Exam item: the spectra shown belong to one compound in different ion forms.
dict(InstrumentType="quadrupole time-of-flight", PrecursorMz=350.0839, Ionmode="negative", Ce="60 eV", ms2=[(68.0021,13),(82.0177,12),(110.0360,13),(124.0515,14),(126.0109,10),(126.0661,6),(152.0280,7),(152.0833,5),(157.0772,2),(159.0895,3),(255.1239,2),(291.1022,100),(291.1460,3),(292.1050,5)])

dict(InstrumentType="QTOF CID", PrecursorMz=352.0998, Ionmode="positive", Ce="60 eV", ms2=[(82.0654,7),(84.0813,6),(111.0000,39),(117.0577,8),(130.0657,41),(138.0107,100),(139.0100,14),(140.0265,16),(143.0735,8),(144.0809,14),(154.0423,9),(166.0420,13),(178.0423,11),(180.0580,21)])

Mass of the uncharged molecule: 351.0912 from 350.0839 as [M-H]-; 351.0925 from 352.0998 as [M+H]+.
formula	C15H18ClN5OS
fragments	from the [M+H]+ precursor, 180.0580 C10H11ClN+; 140.0265 C7H7ClN+; 138.0107 C7H5ClN+; 130.0657 C9H8N+; 111.0000 C6H4Cl+
smiles	c1nnc(NC(=O)CN2CCCN(c3ccccc3Cl)CC2)s1
